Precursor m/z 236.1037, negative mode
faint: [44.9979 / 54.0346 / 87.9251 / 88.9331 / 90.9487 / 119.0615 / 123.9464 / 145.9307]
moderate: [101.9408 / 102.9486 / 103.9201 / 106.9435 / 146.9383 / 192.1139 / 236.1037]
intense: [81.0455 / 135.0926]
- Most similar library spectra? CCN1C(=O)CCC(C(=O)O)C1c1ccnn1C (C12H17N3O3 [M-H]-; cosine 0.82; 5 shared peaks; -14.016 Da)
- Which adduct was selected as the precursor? [M-H]-
- Exact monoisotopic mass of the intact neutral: 237.1113
- Elemental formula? C11H15N3O3
- Write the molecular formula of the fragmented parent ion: C11H14N3O3-
- Can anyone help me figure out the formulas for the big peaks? 192.1139 C10H14N3O-, 135.0926 C8H11N2-, 81.0455 C4H5N2-, 54.0346 C3H4N-, 44.9979 CHO2-
- Suggested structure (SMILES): CN1C(=O)CCC(C(=O)O)C1c1ccnn1C
- Instrument: Orbitrap ID-X
- CE: NCE 30%
